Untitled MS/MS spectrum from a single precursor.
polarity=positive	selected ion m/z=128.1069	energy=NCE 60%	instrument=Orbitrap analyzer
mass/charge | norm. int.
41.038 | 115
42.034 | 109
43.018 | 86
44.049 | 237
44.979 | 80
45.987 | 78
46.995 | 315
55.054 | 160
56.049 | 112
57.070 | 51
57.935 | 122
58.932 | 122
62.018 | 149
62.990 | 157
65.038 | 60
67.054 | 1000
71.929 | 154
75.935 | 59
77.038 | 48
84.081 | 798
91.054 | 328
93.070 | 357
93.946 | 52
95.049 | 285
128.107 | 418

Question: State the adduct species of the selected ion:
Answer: [M+H]+
Question: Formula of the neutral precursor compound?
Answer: C7H13NO
Question: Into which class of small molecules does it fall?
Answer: Tropane alkaloids
Question: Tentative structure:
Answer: C12CCC(CC(O)C1)N2
Question: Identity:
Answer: Nortropine
